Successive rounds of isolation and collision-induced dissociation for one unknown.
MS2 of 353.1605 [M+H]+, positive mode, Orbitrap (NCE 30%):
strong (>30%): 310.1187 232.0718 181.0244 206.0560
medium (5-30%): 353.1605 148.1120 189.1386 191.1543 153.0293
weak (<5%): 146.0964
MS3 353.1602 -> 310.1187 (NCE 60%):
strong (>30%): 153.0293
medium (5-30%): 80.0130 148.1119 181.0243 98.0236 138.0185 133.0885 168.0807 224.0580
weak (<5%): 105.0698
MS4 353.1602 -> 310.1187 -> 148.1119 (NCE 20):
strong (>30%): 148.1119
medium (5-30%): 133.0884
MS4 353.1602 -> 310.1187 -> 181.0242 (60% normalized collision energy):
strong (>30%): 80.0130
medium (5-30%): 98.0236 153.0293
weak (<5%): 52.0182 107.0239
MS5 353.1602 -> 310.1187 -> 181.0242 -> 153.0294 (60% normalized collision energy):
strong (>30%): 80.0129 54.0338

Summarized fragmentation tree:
C19H21N4O3+ -(C2H5N)-> C17H16N3O3+ -(C7H2N2O3)-> C10H14N+
- Predicted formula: C19H20N4O3
- Identify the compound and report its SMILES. Cc1cccc(N2CCN(C(=O)c3ccc4oc(=O)[nH]c4n3)CC2)c1C
